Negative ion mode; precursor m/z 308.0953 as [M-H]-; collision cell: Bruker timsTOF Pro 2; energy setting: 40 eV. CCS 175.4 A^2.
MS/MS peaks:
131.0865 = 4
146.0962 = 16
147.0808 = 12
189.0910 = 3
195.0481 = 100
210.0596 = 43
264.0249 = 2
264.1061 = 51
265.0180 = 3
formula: C15H19NO4S
smiles: O=C(O)C1CCN(S(=O)(=O)c2ccc3c(c2)CCCC3)C1
